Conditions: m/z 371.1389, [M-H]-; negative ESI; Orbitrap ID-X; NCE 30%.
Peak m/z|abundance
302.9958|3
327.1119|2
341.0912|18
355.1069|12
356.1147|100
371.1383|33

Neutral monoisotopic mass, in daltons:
372.1474
Formula:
C23H20N2O3
Which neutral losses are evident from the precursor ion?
CH3 (a methyl radical) to 356.1147
Does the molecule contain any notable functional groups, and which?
methoxy; aniline nitrogen; benzene ring; pyridine
Propose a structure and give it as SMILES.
COc1cc2nccc(Nc3cccc(Oc4ccccc4)c3)c2cc1OC
